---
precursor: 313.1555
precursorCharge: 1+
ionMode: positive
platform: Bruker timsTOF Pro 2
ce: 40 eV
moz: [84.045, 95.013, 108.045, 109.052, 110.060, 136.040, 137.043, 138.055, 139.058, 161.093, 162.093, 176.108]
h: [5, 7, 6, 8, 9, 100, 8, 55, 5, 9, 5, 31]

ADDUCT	[M+H]+
FORMULA	C18H20N2O3
SMILES	COc1cccc(C2CCCN2C(=O)c2ccc(=O)n(C)c2)c1
